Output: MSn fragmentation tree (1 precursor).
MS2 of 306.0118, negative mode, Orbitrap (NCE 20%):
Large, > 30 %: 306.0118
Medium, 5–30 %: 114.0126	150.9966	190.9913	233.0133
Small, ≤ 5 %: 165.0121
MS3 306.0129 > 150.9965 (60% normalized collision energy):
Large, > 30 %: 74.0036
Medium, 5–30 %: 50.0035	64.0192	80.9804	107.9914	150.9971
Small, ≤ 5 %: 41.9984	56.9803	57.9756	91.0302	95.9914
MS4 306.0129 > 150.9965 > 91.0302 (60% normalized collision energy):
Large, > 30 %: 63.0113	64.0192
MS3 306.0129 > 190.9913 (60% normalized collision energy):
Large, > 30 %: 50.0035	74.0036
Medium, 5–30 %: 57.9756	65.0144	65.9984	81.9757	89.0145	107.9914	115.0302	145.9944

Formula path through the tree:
C11H8N5O2S2- -(C5H5N3OS)-> C6H3N2OS- -(COS)-> C5H3N2-
C11H8N5O2S2- -(C3H5N3S)-> C8H3N2O2S-
Which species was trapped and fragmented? [M-H]-. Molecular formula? C11H9N5O2S2. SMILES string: Cc1nnc(NC(=O)Cn2cnc3sccc3c2=O)s1.
